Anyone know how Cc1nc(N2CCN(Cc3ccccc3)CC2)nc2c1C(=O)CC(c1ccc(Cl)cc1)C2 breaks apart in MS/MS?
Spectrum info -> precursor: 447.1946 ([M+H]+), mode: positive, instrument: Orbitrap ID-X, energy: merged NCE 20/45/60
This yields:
+++, > 30 %: 447.1950 [C26H28ClN4O+] 314.1057 [C17H17ClN3O+] 176.0819 [C9H10N3O+] 91.0540 [C7H7+]
++, 5–30 %: 340.1210 [C19H19ClN3O+]
+, ≤ 5 %: 404.1525 [C24H23ClN3O+] 355.1324 [C19H20ClN4O+] 342.1370 [C19H21ClN3O+] 288.0902 [C15H15ClN3O+] 202.0977 [C11H12N3O+] 148.0869 [C8H10N3+] 65.0385 [C5H5+]
